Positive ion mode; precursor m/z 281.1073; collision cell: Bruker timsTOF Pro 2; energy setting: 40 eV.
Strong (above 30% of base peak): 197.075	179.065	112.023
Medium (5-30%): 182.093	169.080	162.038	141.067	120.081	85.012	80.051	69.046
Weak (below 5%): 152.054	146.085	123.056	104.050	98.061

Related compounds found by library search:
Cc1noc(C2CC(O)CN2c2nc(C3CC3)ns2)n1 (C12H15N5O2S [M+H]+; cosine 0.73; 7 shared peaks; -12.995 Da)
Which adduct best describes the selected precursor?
[M+H]+
Candidate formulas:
C6H15F3N4O5 (+2.0 ppm), C12H16N4O2S (+2.2 ppm), C10H18FN2O4P (+4.3 ppm); 28 CHNOPSFCl formulas within 10 ppm
Which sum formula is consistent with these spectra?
C12H16N4O2S
What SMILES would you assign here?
Cc1noc(C2CC(O)CN2CCc2ccns2)n1
Q: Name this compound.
(3R,5R)-5-(3-methyl-1,2,4-oxadiazol-5-yl)-1-[2-(1,2-thiazol-5-yl)ethyl]pyrrolidin-3-ol
